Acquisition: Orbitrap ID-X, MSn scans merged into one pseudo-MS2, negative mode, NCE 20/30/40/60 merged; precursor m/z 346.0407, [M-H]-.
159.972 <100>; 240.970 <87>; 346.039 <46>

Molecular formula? C18H15Cl2NO2. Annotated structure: c1cccc(C(C)C2CC(=O)N(c3ccc(Cl)c(Cl)c3)C2=O)c1. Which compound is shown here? 1-(3,4-dichlorophenyl)-3-(1-phenylethyl)pyrrolidine-2,5-dione.
